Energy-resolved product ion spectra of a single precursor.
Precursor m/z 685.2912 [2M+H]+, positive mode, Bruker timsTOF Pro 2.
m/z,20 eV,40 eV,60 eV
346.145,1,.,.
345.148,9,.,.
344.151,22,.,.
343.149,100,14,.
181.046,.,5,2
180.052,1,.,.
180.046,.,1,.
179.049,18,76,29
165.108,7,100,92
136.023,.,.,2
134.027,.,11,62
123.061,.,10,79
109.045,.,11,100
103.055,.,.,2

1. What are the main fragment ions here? 179.049 C5H11N2O3S+; 165.108 C11H14F+; 134.027 C4H8NO2S+; 109.045 C7H6F+
2. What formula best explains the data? C16H23FN2O3S
3. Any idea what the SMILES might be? CC(C)(C)C(NC(=O)CN1CCCS1(=O)=O)c1ccc(F)cc1
